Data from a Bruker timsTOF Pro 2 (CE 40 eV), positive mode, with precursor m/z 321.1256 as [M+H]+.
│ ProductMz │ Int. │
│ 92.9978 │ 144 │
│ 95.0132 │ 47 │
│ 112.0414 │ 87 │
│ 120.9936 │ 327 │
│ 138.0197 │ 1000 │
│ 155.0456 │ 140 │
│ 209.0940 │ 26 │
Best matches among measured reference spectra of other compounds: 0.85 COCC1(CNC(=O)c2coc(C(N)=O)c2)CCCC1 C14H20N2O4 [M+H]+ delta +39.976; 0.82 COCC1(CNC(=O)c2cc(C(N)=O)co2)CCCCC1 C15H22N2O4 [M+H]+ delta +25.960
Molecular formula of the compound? C16H17FN2O4
Tentative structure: CCC(CNC(=O)c1coc(C(N)=O)c1)Oc1cccc(F)c1
Can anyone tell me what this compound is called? N4-[2-(3-fluorophenoxy)butyl]furan-2,4-dicarboxamide
